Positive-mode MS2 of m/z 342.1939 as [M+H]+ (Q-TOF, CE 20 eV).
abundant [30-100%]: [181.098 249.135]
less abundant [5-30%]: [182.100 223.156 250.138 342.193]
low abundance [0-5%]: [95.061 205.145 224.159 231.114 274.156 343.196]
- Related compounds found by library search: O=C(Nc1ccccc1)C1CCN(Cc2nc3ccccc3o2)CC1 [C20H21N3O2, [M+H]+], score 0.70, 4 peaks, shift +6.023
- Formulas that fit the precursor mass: C18H23N5O2 (+4.2 ppm), C15H33ClNO3P (-6.0 ppm), C12H28FN5O3S (-9.0 ppm); 30 CHNOPSFCl formulas within 10 ppm
- Which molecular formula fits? C18H23N5O2
- What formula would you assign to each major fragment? 249.135 C12H17N4O2+, 231.114 C13H15N2O2+, 223.156 C11H19N4O+, 181.098 C9H13N2O2+
- Output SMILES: O=C(NCCn1cccn1)C1CCCN(C(=O)Nc2ccccc2)C1
